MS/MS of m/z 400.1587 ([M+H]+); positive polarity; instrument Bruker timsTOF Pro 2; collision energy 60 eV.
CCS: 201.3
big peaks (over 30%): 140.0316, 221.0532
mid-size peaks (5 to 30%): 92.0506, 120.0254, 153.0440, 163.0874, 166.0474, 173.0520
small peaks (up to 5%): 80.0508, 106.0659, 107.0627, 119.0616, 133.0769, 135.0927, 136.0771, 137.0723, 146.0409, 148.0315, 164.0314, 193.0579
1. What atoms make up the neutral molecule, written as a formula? C20H19F2N5O2
2. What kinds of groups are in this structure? amide; aniline nitrogen; benzene ring; pyridine; morpholine; pyrazole; aryl fluoride
3. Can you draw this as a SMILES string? c1(C)cn(-c2c(F)cccc2F)nc1C(=O)Nc1ccc(N2CCOCC2)cn1
